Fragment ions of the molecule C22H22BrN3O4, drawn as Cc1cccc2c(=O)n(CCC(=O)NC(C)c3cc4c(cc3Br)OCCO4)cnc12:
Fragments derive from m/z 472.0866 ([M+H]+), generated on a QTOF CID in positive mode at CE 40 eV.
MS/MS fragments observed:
161.0717 [13] "C9H9N2O+", 162.0683 [14], 215.0822 [11] "C12H11N2O2+", 240.9864 [100] "C10H10BrO2+", 472.0870 [3] "C22H23BrN3O4+"
Collision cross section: 191.1
